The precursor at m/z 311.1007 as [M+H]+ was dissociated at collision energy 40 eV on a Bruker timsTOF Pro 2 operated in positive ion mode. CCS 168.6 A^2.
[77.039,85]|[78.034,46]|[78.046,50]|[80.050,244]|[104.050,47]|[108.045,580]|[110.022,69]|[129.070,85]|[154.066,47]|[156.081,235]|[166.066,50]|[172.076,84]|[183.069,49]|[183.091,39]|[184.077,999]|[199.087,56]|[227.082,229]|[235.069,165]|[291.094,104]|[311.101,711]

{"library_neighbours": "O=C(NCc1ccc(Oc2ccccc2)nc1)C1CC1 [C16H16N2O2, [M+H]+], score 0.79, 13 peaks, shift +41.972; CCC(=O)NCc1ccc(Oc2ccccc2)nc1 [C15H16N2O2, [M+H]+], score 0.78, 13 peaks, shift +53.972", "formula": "C15H13F3N2O2", "fragments": "291.094 C15H13F2N2O2+, 235.069 C9H10F3N2O2+, 227.082 C13H11N2O2+, 172.076 C11H10NO+, 156.081 C11H10N+, 110.022 C3H3F3N+, 80.050 C5H6N+, 77.039 C6H5+", "neutral_losses": "FH (hydrogen fluoride) to 291.094", "groups": "amide, benzene ring, pyridine, trifluoromethyl", "smiles": "c1nc(Oc2ccccc2)ccc1CNC(=O)CC(F)(F)F"}
